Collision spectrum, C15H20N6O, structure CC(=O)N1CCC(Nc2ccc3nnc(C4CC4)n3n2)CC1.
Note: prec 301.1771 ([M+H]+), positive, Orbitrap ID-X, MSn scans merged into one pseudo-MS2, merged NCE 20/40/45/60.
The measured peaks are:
[176.0931,100] / [54.0338,95] C3H4N+ / [188.0930,65] / [301.1771,54] / [66.0337,28] C4H4N+ / [84.0805,26] / [126.0912,17] / [56.0493,9] C3H6N+
